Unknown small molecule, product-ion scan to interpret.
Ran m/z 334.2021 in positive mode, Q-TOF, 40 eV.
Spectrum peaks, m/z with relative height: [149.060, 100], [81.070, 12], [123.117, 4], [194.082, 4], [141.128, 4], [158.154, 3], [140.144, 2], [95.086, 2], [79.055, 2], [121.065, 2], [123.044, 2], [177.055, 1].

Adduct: [M+H]+
Formula: C19H27NO4
Smiles: CC(C)CC1OCCCC1NC(=O)Cc1ccc2c(c1)OCCO2
Name: 2-(2,3-dihydro-1,4-benzodioxin-6-yl)-N-[2-(2-methylpropyl)oxan-3-yl]acetamide
